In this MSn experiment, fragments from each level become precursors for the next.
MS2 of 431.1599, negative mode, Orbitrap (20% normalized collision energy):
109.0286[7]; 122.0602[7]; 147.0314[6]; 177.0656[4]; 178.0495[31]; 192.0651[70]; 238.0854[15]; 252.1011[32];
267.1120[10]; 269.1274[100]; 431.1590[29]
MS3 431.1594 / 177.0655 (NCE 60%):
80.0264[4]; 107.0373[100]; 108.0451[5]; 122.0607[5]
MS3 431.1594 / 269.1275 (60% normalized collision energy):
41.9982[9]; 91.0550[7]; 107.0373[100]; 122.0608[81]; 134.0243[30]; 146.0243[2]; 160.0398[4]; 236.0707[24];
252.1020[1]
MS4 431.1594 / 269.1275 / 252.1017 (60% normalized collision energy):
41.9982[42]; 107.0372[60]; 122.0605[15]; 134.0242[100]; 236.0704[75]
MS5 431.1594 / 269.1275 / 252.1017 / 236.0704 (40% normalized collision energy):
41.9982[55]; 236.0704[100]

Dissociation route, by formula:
C25H23N2O5-, minus C16H14O3 gives C9H9N2O2-
- Precursor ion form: [M-H]-
- Molecular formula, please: C25H24N2O5
- Elucidated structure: COc1cccc(NC(=O)C(Cc2ccccc2)NC(=O)C2COc3ccccc3O2)c1
- Proper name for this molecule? EiM08-08788
